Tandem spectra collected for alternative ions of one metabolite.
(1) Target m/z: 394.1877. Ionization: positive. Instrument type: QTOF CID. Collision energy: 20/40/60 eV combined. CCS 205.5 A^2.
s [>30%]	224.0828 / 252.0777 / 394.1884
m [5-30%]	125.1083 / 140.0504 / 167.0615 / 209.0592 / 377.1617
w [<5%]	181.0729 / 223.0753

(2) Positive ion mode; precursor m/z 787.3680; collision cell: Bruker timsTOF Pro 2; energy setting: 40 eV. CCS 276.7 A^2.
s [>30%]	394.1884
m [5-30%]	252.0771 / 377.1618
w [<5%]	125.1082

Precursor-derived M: 393.1804 from 394.1877 as [M+H]+; 393.1804 from 787.3680 as [2M+H]+.
Suggest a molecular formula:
C21H23N5O3
Which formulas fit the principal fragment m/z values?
from the [2M+H]+ precursor, 394.1884 C21H24N5O3+, 377.1618 C21H21N4O3+, 252.0771 C14H10N3O2+
Give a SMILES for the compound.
Cn1c(=O)[nH]c2ncc(-c3cccc(C(=O)N4CCCC(CC(N)=O)C4)c3)cc21
